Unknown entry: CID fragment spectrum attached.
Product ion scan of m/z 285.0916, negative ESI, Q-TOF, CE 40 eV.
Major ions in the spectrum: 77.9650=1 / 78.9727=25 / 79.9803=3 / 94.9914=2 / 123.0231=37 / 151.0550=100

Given [M-H]-, one obtains M = 285.0916 + 1.0073 = 286.0989 Da.
Candidates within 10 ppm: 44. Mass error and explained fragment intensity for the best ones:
C12H18N2O4S +0.5 ppm, 100%
C9H19FN2O5S -3.5 ppm, 100%
C7H19ClN6O2S +3.5 ppm, 100%
C8H17F2N4O3P -6.1 ppm, 85%
C10H17F3N2O2S +9.1 ppm, 100%
Parsimony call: C12H18N2O4S (+0.5 ppm, RDBE 5) beats C9H19FN2O5S, which covers the fragments equally but needs more heteroatom kinds.
Explained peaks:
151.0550 C4H11N2O2S-, loss of C8H6O2
123.0231 C2H7N2O2S-, loss of C10H10O2
79.9803 H2NO2S-, loss of C12H15NO2
78.9727 HNO2S-, loss of C12H16NO2
So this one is 4-{[(diethylsulfamoyl)amino]methyl}benzoic acid, C12H18N2O4S, with SMILES CCN(CC)S(=O)(=O)NCc1ccc(C(=O)O)cc1.
